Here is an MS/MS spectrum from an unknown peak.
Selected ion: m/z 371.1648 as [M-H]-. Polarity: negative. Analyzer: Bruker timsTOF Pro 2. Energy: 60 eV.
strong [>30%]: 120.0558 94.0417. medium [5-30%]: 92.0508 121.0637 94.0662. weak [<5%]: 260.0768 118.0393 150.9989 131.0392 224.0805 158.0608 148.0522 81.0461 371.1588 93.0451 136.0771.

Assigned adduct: [M-H]-. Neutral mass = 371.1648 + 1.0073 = 372.1721 Da.
Taking C20H25ClN4O from the 79 candidates at 10 ppm (+1.0 ppm error, RDBE 10).
Going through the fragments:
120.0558 C6H6N3-, loss of C14H18ClNO
94.0417 C4H4N3-, loss of C16H20ClNO
Fragment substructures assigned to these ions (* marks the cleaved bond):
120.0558 *C1CCc2[nH]nnc2C1
Structure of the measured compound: N-[(3-chlorophenyl)(cyclohexyl)methyl]-4,5,6,7-tetrahydro-1H-1,2,3-benzotriazole-5-carboxamide, C20H25ClN4O, O=C(NC(c1cccc(Cl)c1)C1CCCCC1)C1CCc2[nH]nnc2C1.
